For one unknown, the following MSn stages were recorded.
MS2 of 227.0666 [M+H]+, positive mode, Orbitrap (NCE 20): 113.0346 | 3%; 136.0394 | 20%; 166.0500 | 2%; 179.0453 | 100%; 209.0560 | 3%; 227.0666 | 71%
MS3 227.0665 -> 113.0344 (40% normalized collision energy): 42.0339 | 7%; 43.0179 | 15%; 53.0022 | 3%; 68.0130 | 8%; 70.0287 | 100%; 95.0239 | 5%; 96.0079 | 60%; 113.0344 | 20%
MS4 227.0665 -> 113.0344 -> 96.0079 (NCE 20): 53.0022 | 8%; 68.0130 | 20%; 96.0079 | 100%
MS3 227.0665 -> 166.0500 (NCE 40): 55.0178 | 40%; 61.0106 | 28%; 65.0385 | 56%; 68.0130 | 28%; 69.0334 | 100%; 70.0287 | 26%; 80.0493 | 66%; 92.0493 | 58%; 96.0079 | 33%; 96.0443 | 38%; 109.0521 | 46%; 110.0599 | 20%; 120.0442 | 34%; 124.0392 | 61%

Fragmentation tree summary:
C9H11N2O5+ -(C5H6O3)-> C4H5N2O2+ -(H3N)-> C4H2NO2+
C9H11N2O5+ -(CH3NO2)-> C8H8NO3+
Which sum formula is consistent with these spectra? C9H10N2O5. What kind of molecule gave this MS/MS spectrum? Organoheterocyclic compounds > Diazines > Pyrimidines and pyrimidine derivatives. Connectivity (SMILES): O=c1ccn2c(n1)OC1C(O)C(CO)OC12.
